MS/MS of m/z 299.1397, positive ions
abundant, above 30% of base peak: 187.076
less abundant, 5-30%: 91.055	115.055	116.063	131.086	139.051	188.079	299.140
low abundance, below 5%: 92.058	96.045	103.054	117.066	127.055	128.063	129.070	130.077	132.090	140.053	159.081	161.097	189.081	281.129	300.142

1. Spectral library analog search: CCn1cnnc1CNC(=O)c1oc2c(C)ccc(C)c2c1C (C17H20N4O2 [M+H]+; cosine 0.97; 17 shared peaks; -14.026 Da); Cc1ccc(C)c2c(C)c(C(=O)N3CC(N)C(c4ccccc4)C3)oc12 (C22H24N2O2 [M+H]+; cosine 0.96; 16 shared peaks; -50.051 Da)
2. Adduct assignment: [M+H]+
3. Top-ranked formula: C17H18N2O3
4. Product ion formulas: 187.076 C12H11O2+; 139.051 C6H7N2O2+; 131.086 C10H11+
5. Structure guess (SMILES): Cc1ccc(C)c2c(C)c(C(=O)NCCc3ccon3)oc12
6. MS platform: Bruker timsTOF Pro 2
7. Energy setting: stepped 20/40/60 eV
8. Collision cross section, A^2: 171.7
